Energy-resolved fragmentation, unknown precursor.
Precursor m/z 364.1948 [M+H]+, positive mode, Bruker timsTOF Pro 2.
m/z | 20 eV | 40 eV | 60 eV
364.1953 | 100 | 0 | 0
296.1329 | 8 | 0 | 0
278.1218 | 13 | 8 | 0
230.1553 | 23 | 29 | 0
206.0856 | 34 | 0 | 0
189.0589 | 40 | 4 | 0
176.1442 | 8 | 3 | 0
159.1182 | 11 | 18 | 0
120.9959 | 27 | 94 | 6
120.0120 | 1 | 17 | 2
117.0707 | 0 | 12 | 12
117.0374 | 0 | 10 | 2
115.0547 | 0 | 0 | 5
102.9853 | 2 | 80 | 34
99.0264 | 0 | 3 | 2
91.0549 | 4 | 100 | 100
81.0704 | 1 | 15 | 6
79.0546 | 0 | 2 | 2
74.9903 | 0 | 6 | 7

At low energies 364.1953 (C20H30NO3S+) dominates the spectrum; 91.0549 (C7H7+) does so at high energies.
Exercise: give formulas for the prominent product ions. 278.1218 C15H20NO2S+; 230.1553 C15H20NO+; 206.0856 C8H16NO3S+; 189.0589 C8H13O3S+; 159.1182 C12H15+; 120.9959 C3H5O3S+; 120.0120 C3H6NO2S+; 117.0707 C9H9+. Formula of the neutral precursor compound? C20H29NO3S. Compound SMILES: O=C(CCS(=O)(=O)C1CCCC1)NC1CCC(c2ccccc2)CC1. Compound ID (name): 3-(cyclopentanesulfonyl)-N-(4-phenylcyclohexyl)propanamide.
